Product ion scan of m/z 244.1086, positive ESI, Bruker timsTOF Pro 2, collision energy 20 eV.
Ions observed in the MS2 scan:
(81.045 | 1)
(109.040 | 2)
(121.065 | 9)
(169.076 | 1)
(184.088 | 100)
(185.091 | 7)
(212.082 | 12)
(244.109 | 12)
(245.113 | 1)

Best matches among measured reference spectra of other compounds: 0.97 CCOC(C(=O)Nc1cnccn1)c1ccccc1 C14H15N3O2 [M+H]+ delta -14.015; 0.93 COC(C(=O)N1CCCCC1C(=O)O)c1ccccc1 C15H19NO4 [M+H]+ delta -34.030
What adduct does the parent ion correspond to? [M+H]+
Which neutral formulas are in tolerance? C8H16F3N3S (-1.6 ppm), C13H13N3O2 (+2.2 ppm), C11H18NO3P (-4.6 ppm), C7H15F2N3O4 (-7.2 ppm), C9H19ClFNO3 (-10.0 ppm); 14 CHNOPSFCl formulas within 10 ppm
Neutral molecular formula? C13H13N3O2
Assign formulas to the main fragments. 212.082 C12H10N3O+, 184.088 C11H10N3+, 121.065 C8H9O+
Annotation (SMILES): COC(C(=O)Nc1cnccn1)c1ccccc1
